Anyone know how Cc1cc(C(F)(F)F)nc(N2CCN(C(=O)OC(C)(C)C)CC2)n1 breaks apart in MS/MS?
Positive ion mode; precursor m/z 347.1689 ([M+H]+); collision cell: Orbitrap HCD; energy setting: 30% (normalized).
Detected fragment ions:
MZ = [291.1065, 247.1163, 230.0893, 204.0742, 91.0540, 57.0697];
h = [109, 1000, 27, 560, 29, 46];
ann = ["C11H14F3N4O2+", "C10H14F3N4+", "C10H11F3N3+", "C8H9F3N3+", "", "C4H9+"]
